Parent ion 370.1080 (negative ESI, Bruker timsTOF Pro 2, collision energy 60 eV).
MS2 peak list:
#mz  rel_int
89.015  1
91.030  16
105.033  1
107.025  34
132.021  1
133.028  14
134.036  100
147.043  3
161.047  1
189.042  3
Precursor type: [M-H]-. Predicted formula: C18H18ClN5O2. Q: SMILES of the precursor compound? O=C(NCC1CCN(c2ccccc2Cl)C1)c1ccc2[nH]c(=O)[nH]c2n1.
